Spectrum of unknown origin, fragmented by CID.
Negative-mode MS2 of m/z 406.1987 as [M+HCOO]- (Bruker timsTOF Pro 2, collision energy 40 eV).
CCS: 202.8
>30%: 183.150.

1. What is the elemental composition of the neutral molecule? C19H27N3O4
2. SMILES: N(CCNC(=O)NCc1ccc2c(c1)OCO2)C(=O)CC1CCCCC1
